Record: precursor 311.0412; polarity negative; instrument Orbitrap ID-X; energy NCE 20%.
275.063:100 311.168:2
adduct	[M+Cl]-
formula	C11H11F3N2O3
class	Benzenoids > Benzene and substituted derivatives > Trifluoromethylbenzenes
name	flutamide
smiles	c1c(NC(=O)C(C)C)ccc([N+](=O)[O-])c1C(F)(F)F
